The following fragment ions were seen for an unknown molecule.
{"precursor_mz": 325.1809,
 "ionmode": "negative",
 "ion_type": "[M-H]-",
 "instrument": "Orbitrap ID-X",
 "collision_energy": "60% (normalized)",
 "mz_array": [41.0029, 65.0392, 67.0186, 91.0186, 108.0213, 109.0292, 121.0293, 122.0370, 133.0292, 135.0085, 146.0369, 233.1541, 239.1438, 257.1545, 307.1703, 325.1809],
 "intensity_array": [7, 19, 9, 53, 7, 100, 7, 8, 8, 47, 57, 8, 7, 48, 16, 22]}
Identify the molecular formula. C21H26O3
Natural-product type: Polyketides / Aromatic polyketides / Catechols with side chains
What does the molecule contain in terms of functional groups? ketone, phenol, benzene ring, long alkyl chain
Identify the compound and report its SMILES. O=C(CCCCCCCCc1ccccc1)c1c(O)cccc1O
Substance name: Malabaricone a
